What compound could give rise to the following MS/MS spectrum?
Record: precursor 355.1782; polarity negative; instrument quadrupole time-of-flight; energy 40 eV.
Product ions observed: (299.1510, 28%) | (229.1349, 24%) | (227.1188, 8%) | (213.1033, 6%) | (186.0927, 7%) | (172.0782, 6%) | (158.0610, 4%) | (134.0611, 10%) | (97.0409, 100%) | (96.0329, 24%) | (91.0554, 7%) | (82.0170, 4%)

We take [M-H]-, so the intact neutral weighs 355.1782 + 1.0073 = 356.1855 Da.
52 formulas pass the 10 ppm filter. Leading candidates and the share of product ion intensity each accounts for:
C12H24N10OS -0.1 ppm, 100%
C19H24N4O3 +1.8 ppm, 100%
C17H29N2O4P -2.9 ppm, 94%
C13H25N8O2P +4.7 ppm, 100%
C12H21FN10O2 +6.1 ppm, 100%
Parsimony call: C19H24N4O3 (+1.8 ppm, RDBE 10) beats C12H24N10OS, which covers the fragments equally but needs more heteroatom kinds.
Fragments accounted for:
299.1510 C16H19N4O2-, loss of C3H4O
229.1349 C14H17N2O-, loss of C5H6N2O2
227.1188 C14H15N2O-, loss of C5H8N2O2
186.0927 C12H12NO-, loss of C7H11N3O2
134.0611 C8H8NO-, loss of C11H15N3O2
97.0409 C4H5N2O-, loss of C15H18N2O2
96.0329 C4H4N2O-, loss of C15H19N2O2
Each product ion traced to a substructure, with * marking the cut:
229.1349 *CN1CCC(NC(=O)c2ccccc2C)CC1
134.0611 *NC(=O)c1ccccc1C
97.0409 *Nc1cc(C)on1
96.0329 *Nc1cc(C)on1
In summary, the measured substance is Cc1cc(NC(=O)CN2CCC(NC(=O)c3ccccc3C)CC2)no1, of composition C19H24N4O3.
